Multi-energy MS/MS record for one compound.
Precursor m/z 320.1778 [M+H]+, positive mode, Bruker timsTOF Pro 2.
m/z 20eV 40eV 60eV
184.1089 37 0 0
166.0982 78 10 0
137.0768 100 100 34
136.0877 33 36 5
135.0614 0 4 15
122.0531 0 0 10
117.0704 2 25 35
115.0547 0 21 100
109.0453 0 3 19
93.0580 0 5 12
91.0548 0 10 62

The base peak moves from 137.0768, C9H10F+, at the lowest energy to 115.0547, C9H7+, at the highest.
- For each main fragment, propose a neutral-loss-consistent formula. 184.1089 C8H14N3O2+; 137.0768 C9H10F+; 135.0614 C9H8F+; 117.0704 C9H9+; 115.0547 C9H7+; 109.0453 C7H6F+
- What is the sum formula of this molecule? C17H22FN3O2
- What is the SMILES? Cc1cc(F)ccc1C(C)n1cc(CC2(O)CCOCC2)nn1
